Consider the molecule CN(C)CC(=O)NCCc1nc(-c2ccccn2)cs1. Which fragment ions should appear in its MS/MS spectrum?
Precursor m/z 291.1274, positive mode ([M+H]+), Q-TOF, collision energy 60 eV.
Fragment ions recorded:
78.0345 8 C5H4N+
92.0501 18
104.0501 2
109.0114 9
134.0069 5
135.0141 3
136.0224 100
189.0488 21 C10H9N2S+
